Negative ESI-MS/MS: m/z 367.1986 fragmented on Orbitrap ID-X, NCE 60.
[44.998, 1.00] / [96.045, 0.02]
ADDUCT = [M+HCOO]-
NEUTRAL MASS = 322.2005
FORMULA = C16H26N4O3
SMILES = Cc1cc(CC(=O)NC2CCN(C(=O)NC(C)(C)C)CC2)no1
